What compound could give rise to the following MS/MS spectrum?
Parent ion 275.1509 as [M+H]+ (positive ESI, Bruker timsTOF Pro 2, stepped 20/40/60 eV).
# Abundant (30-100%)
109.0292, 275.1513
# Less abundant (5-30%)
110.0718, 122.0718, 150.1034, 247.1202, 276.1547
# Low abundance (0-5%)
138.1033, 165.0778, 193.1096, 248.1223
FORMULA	C14H18N4O2
SMILES	Cc1ccc(C(=O)NCc2nnc(C3CCC3)n2C)o1
NAME	N-[(5-cyclobutyl-4-methyl-4H-1,2,4-triazol-3-yl)methyl]-5-methylfuran-2-carboxamide
